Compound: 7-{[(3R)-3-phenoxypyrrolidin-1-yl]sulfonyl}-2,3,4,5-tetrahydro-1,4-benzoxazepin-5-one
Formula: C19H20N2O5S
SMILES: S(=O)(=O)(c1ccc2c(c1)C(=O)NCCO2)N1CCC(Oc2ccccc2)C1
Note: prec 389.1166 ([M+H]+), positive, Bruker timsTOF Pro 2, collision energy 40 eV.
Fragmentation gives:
dominant: m/z 162.056 [C9H8NO2+]
intermediate: m/z 134.061 [C8H8NO+] 226.017 [C9H8NO4S+] 106.066 [C7H8N+] 178.050
minor: m/z 109.029 68.049 [C4H6N+] 120.045 [C7H6NO+]
Ion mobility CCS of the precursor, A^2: 185.4
